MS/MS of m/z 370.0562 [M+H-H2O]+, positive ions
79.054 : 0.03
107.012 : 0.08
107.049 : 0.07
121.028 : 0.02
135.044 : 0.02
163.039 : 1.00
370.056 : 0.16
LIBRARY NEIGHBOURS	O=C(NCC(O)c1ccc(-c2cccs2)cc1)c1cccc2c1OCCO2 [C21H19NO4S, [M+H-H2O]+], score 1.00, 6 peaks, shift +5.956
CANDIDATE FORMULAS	C19H17NO4S2 (-1.1 ppm), C13H16F3NO7S (-1.2 ppm), C17H17ClF2NO3P (-2.0 ppm), C12H20ClFN3O4PS (+2.6 ppm), C11H22Cl2F3N3S2 (+2.7 ppm); 92 CHNOPSFCl formulas within 5 ppm
FORMULA	C19H17NO4S2
SMILES	O=C(NCC(O)(c1ccsc1)c1cccs1)c1cccc2c1OCCO2
INSTRUMENT	Orbitrap ID-X
COLLISION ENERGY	stepped or merged NCE 20/30/60
